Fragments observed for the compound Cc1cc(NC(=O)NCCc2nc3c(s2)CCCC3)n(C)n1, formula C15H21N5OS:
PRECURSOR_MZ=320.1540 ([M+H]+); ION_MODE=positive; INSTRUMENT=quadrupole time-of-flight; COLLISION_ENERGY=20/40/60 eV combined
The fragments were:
79.055 2 / 110.072 4 / 112.088 3 / 126.038 3 / 138.067 100 /
153.062 5 / 154.070 42 / 166.070 23 / 183.096 88 / 209.076 17
CCS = 181.2
